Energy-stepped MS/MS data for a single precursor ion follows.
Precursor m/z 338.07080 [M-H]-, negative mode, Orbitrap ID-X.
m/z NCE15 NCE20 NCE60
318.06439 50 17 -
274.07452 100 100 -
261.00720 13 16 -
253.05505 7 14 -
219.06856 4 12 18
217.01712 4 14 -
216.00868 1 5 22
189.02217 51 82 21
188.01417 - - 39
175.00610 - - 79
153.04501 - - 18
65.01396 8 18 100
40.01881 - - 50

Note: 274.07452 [C14H13ClN3O-] is the top peak at low CE, replaced by 65.01396 [C3HN2-] once the energy is high.
Question: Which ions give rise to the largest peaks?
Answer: 318.06439 C15H13ClN3O3-; 274.07452 C14H13ClN3O-; 261.00720 C12H6ClN2O3-; 65.01396 C3HN2-
Question: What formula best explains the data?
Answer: C15H15ClFN3O3
Question: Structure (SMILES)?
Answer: CCCN(Cc1c(F)cccc1Cl)C(=O)c1cc(C(=O)O)[nH]n1
